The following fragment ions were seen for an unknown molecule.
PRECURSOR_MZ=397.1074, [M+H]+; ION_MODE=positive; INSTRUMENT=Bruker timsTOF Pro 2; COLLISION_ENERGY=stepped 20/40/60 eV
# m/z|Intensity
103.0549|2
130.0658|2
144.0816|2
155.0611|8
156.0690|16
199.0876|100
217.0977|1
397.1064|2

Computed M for [M+H]+: 397.1074 - 1.0073 = 396.1001
Only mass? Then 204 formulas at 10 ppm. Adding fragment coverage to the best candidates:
C16H18F2N6S2 -0.3 ppm, 100%
C21H12F4N4 +0.8 ppm, 100%
C19H9FN10 +1.4 ppm, 100%
C20H17ClN4O3 +3.0 ppm, 100%
On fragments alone C20H17ClN4O3 and C21H12F4N4 are a draw. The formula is C20H17ClN4O3 (+3.0 ppm, RDBE 14).
Formulas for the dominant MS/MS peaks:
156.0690 C10H8N2+, loss of C10H10ClN2O3
155.0611 C10H7N2+, loss of C10H11ClN2O3
Note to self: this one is Cc1ccc(-n2nc(C(=O)Nc3cc4c(cc3Cl)NC(=O)CO4)cc2C)cc1, C20H17ClN4O3.
